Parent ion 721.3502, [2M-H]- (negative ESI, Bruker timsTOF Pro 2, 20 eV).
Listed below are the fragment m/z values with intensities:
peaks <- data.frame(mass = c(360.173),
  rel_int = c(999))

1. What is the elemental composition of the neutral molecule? C22H23N3O2
